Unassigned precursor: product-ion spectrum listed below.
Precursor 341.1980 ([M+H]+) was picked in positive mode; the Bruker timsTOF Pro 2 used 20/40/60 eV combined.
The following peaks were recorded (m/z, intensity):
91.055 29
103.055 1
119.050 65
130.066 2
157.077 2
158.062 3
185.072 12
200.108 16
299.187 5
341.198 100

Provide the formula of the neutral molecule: C19H24N4O2
Name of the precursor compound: N-(1-{3-[(1H-imidazol-1-yl)methyl]benzoyl}piperidin-4-yl)-N-methylacetamide
Deduced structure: c1c(Cn2ccnc2)cccc1C(=O)N1CCC(N(C)C(C)=O)CC1
